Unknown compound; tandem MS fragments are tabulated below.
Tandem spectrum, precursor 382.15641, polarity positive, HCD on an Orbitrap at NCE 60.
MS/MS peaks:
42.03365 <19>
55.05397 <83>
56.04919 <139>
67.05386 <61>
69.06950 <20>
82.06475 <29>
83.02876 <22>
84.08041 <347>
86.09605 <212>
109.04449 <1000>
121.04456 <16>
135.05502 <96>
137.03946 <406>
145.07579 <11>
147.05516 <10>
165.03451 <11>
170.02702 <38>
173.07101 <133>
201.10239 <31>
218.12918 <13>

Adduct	[M+H]+
Fragments	137.03946 C8H6FO+, 109.04449 C7H6F+, 86.09605 C5H12N+, 84.08041 C5H10N+, 56.04919 C3H6N+
Diagnostic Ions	109.04449 = fluorobenzyl, 84.08041 = tetrahydropyridinium (piperidine type)
Formula	C21H20FN3O3
Rdbe	13
Groups	amide, benzene ring, piperidine, imidazole, aryl fluoride
Smiles	O=C(C1Cc2cc(F)ccc2O1)N1CCC(n2c(=O)[nH]c3ccccc32)CC1
